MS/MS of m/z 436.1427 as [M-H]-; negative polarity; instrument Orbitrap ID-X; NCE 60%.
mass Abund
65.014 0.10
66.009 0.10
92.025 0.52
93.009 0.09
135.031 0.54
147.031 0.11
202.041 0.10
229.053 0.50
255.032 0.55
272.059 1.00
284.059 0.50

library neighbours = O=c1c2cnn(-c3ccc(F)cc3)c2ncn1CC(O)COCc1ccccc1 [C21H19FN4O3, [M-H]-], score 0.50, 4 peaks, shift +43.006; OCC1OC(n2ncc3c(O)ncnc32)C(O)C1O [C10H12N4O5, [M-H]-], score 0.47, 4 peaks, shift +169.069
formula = C22H20FN5O4
groups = methoxy; benzene ring; pyrimidine; aryl fluoride
smiles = COc1ccc(CCNc2ncc3c(=O)n(-c4cccc(F)c4)c(=O)[nH]c3n2)cc1OC
